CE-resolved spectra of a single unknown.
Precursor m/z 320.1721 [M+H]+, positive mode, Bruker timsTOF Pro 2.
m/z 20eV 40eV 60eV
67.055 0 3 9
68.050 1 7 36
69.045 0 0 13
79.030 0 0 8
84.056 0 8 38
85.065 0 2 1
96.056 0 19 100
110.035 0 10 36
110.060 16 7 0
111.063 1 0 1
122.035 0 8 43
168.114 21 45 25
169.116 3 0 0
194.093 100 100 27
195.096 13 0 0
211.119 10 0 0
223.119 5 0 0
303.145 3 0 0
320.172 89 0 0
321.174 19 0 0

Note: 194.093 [C9H12N3O2+] is the top peak at low CE, replaced by 96.056 [C4H6N3+] once the energy is high.
Annotate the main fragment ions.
211.119 C9H15N4O2+, 194.093 C9H12N3O2+, 168.114 C8H14N3O+, 122.035 C5H4N3O+, 110.060 C6H8NO+, 110.035 C4H4N3O+, 96.056 C4H6N3+, 84.056 C3H6N3+
Best-fit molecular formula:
C15H21N5O3
Annotation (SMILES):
Cc1noc(C)c1CNC(=O)Nc1ccnn1CC1CCOC1
